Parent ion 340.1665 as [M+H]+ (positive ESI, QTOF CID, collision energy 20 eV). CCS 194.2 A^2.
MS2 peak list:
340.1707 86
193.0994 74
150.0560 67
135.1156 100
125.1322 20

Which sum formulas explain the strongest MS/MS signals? 150.0560 C8H8NO2+. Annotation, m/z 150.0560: C8H8NO2+. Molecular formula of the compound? C19H21N3O3. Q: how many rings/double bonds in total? 11. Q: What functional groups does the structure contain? amide, benzene ring. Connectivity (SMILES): C1CN(C(=O)C(C)NC(=O)c2c(C3CC3)noc2C)c2ccccc21. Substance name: 3-cyclopropyl-N-[1-(2,3-dihydro-1H-indol-1-yl)-1-oxopropan-2-yl]-5-methyl-1,2-oxazole-4-carboxamide.
